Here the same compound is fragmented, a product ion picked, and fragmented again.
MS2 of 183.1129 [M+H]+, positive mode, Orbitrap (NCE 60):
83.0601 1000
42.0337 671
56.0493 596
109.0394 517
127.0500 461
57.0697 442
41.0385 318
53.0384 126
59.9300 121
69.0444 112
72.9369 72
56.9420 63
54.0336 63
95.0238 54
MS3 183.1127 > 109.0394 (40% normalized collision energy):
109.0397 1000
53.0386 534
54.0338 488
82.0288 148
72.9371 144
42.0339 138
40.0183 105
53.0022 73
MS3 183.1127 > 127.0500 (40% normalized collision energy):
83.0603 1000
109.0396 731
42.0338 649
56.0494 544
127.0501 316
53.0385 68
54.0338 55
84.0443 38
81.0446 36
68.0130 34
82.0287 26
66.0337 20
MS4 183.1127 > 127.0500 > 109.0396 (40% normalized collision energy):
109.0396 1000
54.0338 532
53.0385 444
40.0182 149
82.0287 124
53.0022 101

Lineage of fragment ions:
C9H15N2O2+ -(C4H10O)-> C5H5N2O+
C9H15N2O2+ -(C4H8)-> C5H7N2O2+ -(H2O)-> C5H5N2O+
Formula: C9H14N2O2
Smiles: CCC(C)n1ncc(C(=O)O)c1C
